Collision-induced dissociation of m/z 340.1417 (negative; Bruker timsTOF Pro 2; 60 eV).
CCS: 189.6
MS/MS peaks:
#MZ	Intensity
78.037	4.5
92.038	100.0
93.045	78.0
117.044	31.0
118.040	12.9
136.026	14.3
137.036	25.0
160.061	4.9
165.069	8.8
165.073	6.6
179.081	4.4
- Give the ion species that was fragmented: [M-H]-
- Monoisotopic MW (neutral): 341.1488
- Write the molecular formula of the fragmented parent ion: C17H18N5O3-
- Exercise: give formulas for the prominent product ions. 179.081 C9H11N2O2-, 165.069 C8H9N2O2-, 137.036 C6H5N2O2-, 118.040 C6H4N3-, 117.044 C7H5N2-, 93.045 C5H5N2-, 92.038 C5H4N2-
- Assign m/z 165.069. C8H9N2O2-
- Loss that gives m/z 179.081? C8H7N3O
- Formula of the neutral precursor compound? C17H19N5O3
- Calc. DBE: 11
- Structural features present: ester; aniline nitrogen; urea; pyridine
- Inferred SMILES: CCOC(=O)c1ccc(N2CC(NC(=O)Nc3cccnc3)C2)nc1
